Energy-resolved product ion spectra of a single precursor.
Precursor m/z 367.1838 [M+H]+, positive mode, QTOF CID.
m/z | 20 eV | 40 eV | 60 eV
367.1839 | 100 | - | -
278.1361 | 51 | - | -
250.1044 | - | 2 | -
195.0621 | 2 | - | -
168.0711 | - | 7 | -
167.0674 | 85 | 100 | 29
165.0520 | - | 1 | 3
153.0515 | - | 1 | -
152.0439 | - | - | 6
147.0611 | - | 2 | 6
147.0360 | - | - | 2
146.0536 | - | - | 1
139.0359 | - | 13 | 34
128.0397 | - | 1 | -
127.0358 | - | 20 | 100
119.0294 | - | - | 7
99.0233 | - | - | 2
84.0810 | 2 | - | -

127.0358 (C7H5F2+) becomes the base peak at high energy, while 367.1839 (C19H25F2N2O3+) holds that role at low energy.
1. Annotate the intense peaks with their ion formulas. 278.1361 C16H18F2NO+, 167.0674 C10H9F2+, 139.0359 C8H5F2+, 127.0358 C7H5F2+
2. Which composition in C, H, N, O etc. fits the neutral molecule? C19H24F2N2O3
3. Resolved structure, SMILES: C1CCC1(C(=O)N1CCC(N(C)CC(=O)O)CC1)c1ccc(F)cc1F
